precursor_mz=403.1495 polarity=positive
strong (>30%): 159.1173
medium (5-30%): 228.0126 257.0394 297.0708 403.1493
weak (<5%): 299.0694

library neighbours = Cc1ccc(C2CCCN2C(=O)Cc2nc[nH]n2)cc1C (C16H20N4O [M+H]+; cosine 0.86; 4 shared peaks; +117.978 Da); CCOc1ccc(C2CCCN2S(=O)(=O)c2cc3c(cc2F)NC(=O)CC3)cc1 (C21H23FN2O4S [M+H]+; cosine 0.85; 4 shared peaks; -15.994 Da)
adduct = [M+H]+
formula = C21H23FN2O3S
fragments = 228.0126 C9H7FNO3S+, 159.1173 C12H15+
rdbe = 11
smiles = Cc1cccc(C2CCCN2S(=O)(=O)c2cc3c(cc2F)NC(=O)CC3)c1C
instrument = Bruker timsTOF Pro 2
collision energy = 20 eV
ccs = 184.5
